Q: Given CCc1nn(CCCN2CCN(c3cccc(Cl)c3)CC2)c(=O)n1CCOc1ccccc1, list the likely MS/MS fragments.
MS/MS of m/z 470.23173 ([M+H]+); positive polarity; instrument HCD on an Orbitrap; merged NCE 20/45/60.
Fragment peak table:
```
56.04929 | 32 C3H6N+
83.06005 | 72 C4H7N2+
93.06964 | 4 C7H9+
121.06447 | 5 C8H9O+
126.06586 | 10 C5H8N3O+
138.10226 | 3 C7H12N3+
140.08147 | 18 C6H10N3O+
152.08181 | 2 C7H10N3O+
153.08939 | 10
154.09707 | 18 C7H12N3O+
180.11283 | 17 C9H14N3O+
181.12063 | 6
246.12303 | 52 C13H16N3O2+
274.15445 | 100 C15H20N3O2+
470.23112 | 60 C25H33ClN5O2+
```
